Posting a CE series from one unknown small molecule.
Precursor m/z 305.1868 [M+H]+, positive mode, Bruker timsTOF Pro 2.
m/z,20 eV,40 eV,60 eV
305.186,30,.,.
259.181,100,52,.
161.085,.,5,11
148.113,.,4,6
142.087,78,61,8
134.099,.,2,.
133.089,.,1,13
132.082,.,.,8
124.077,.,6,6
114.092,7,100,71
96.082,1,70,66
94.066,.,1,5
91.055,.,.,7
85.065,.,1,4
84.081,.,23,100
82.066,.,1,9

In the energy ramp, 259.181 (C16H23N2O+) starts as the base peak and 84.081 (C5H10N+) ends as it.
Question: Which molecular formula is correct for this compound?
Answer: C17H24N2O3
Question: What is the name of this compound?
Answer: 2-methyl-1-{[(2,4,6-trimethylphenyl)carbamoyl]methyl}pyrrolidine-2-carboxylic acid
Question: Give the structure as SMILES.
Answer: N(C(=O)CN1CCCC1(C)C(=O)O)c1c(C)cc(C)cc1C
